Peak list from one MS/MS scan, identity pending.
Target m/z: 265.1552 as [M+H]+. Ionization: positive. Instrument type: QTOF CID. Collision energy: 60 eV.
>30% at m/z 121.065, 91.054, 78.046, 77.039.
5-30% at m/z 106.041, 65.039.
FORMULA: C14H20N2O3
SMILES: COc1cccc(CN2CC(C)OC(C(N)=O)C2)c1
